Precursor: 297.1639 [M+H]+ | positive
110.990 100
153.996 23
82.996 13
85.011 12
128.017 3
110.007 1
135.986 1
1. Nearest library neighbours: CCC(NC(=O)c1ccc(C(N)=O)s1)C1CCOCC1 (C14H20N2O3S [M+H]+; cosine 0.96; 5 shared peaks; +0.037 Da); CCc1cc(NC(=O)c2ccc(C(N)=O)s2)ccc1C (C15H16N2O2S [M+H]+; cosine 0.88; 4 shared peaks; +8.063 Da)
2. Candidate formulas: C23H20 (+0.4 ppm), C15H24N2O2S (+2.6 ppm), C14H26ClFO3 (+4.0 ppm), C10H25ClN6S (+5.5 ppm), C11H24N2O7 (-5.8 ppm); 22 CHNOPSFCl formulas within 10 ppm
3. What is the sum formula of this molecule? C15H24N2O2S
4. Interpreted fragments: 153.996 C6H4NO2S+; 110.990 C5H3OS+; 85.011 C4H5S+; 82.996 C4H3S+
5. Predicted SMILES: CC(C)CN(CC(C)(C)C)C(=O)c1ccc(C(N)=O)s1
6. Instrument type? Bruker timsTOF Pro 2
7. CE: 60 eV
8. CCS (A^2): 173.1
